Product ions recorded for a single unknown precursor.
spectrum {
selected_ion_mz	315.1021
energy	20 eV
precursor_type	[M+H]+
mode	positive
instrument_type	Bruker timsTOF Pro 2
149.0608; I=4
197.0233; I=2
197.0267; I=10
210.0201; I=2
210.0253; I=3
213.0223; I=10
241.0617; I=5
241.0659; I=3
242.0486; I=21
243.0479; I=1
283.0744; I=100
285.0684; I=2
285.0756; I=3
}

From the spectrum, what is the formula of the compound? C13H18N2O5S
Structural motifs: ester; amide; methoxy; sulfonamide; benzene ring
Compound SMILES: CNC(=O)CCNS(=O)(=O)c1cccc(C(=O)OC)c1C
